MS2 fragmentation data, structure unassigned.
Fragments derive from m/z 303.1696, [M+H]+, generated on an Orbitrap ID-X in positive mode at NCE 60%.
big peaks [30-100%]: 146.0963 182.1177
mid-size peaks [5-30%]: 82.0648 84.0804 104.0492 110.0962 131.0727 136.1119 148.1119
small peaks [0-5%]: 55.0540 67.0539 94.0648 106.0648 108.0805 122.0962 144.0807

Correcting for [M+H]+, the parent compound comes out at 303.1696 - 1.0073 = 302.1623 Da.
With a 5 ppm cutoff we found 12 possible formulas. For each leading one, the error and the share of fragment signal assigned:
C11H23N6O2P +1.0 ppm, 98%
C17H22N2O3 -2.4 ppm, 100%
C10H19FN8O2 +2.7 ppm, 98%
C10H22N8OS -4.6 ppm, 98%
Most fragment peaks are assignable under C17H22N2O3, so it is kept (-2.4 ppm, RDBE 8).
Identify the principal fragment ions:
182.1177 C10H16NO2+, loss of C7H7NO
146.0963 C10H12N+, loss of C7H11NO3
136.1119 C9H14N+, loss of C8H9NO3
131.0727 C9H9N+, loss of C8H14NO3
110.0962 C7H12N+, loss of C10H11NO3
104.0492 C7H6N+, loss of C10H17NO3
84.0804 C5H10N+, loss of C12H13NO3; tetrahydropyridinium (piperidine type)
Which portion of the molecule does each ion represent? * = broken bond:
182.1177 *CCCC(*)N1CCCC(C(=O)O)C1
136.1119 *CCCN(*)c1ccccc1
131.0727 *CCCN(*)c1ccccc1
104.0492 *CN(*)c1ccccc1
It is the C17H22N2O3 compound drawn as C1CCC(C(=O)O)CN1C1CCCN(c2ccccc2)C1=O.
